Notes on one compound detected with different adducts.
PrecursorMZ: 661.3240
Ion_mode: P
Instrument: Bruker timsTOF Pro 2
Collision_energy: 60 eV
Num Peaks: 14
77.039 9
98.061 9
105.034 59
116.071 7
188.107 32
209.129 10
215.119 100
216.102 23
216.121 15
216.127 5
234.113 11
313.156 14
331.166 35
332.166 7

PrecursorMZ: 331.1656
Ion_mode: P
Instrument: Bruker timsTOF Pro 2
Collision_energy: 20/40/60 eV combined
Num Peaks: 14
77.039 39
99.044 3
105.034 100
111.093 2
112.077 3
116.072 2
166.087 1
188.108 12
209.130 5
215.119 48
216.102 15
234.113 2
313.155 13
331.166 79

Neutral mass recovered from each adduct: 330.1584 from 661.3240 as [2M+H]+; 330.1583 from 331.1656 as [M+H]+.
Q: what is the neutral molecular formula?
C18H22N2O4
Assigned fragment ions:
from the [2M+H]+ precursor, 331.166 C18H23N2O4+, 216.102 C13H14NO2+, 215.119 C13H15N2O+, 188.107 C12H14NO+, 105.034 C7H5O+
Best-matching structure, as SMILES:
O=C(NCC1(C(=O)O)CC1)C1CCN(C(=O)c2ccccc2)CC1
Any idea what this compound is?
1-{[(1-benzoylpiperidin-4-yl)formamido]methyl}cyclopropane-1-carboxylic acid
